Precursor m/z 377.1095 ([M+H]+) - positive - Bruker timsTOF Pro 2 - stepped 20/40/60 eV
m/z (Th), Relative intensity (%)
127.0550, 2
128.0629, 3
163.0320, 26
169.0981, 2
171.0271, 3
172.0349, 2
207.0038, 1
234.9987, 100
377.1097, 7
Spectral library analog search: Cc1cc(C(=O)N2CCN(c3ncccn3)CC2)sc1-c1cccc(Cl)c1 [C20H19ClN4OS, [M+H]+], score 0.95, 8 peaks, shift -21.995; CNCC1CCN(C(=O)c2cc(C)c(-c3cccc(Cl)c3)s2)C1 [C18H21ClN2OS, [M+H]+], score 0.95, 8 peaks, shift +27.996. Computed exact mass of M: 376.1012. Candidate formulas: C19H21ClN2O2S (+2.7 ppm), C10H17FN10OS2 (+2.7 ppm), C12H15F3N8OS (-5.2 ppm), C13H20N4O7S (-8.1 ppm), C14H26Cl2O7 (-8.9 ppm); 143 CHNOPSFCl formulas within 10 ppm. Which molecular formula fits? C19H21ClN2O2S. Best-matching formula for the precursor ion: C19H22ClN2O2S+. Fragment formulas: 234.9987 C12H8ClOS+, 171.0271 C11H7S+. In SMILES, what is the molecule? CC(=O)NC1CCN(C(=O)c2cc(C)c(-c3cccc(Cl)c3)s2)CC1.
